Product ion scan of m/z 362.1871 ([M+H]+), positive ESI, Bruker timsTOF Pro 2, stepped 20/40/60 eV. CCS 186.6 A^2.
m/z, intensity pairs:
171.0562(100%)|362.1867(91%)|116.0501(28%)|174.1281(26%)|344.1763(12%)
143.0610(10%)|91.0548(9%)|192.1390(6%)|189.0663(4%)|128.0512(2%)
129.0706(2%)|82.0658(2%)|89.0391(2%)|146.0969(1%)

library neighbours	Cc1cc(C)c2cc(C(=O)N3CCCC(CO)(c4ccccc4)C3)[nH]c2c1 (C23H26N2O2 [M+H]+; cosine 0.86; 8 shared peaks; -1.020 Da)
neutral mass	361.1790
formula	C22H23N3O2
precursor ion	C22H24N3O2+
fragments	344.1763 C22H22N3O+; 192.1390 C12H18NO+; 189.0663 C10H9N2O2+; 174.1281 C12H16N+; 171.0562 C10H7N2O+; 143.0610 C9H7N2+; 91.0548 C7H7+
smiles	c1ccccc1C1(CO)CCCN(C(=O)c2c[nH]c(-c3ccccc3)n2)C1
